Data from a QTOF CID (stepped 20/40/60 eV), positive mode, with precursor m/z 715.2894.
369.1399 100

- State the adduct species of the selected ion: [2M+Na]+
- Neutral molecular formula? C16H21F3N2O3
- Which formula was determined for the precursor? C32H42F6N4NaO6+
